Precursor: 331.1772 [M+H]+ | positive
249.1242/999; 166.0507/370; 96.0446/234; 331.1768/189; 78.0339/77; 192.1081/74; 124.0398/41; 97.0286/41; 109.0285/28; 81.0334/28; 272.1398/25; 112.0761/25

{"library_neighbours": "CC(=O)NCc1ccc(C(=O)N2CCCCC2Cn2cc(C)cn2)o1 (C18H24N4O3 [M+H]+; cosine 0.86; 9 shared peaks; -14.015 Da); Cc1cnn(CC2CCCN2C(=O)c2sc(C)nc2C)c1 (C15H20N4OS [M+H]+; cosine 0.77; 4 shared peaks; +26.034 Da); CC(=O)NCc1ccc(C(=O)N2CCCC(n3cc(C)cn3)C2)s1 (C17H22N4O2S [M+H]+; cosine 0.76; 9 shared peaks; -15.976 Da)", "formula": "C17H22N4O3", "fragments": "249.1242 C13H17N2O3+, 166.0507 C8H8NO3+, 96.0446 C5H6NO+", "smiles": "CC(=O)NCc1ccc(C(=O)N2CCCC2Cn2cc(C)cn2)o1", "instrument": "Bruker timsTOF Pro 2", "collision_energy": "stepped 20/40/60 eV", "ccs": "178.3"}
